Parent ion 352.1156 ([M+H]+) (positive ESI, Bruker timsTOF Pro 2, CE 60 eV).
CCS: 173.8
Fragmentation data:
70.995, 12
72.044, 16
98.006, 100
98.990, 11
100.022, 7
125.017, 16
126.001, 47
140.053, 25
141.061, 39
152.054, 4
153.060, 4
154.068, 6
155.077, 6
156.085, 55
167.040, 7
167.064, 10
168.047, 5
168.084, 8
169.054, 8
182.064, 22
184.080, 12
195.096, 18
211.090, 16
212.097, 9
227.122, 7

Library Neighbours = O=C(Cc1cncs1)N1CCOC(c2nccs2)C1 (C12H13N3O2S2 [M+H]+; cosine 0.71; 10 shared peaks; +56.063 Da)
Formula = C16H21N3O2S2
Smiles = CC(C)(C)c1csc(C2CN(C(=O)Cc3cncs3)CCO2)n1
